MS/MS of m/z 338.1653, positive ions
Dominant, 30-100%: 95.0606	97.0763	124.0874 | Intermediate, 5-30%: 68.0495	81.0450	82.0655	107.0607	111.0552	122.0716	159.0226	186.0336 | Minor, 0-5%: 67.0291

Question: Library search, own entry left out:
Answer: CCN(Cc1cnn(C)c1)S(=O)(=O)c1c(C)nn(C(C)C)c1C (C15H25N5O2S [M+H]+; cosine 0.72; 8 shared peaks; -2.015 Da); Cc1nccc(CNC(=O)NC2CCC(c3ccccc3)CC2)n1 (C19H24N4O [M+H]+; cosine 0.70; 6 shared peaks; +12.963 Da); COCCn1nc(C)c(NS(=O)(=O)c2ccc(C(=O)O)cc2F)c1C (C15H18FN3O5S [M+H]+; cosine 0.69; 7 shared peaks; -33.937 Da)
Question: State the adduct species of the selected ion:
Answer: [M+H]+
Question: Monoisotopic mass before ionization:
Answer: 337.1572
Question: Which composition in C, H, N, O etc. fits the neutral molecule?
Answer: C15H23N5O2S
Question: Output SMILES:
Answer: Cc1cc(C)nc(NS(=O)(=O)c2c(C)nn(C(C)(C)C)c2C)n1
Question: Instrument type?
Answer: Bruker timsTOF Pro 2
Question: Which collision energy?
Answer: 60 eV
Question: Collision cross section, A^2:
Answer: 184.1
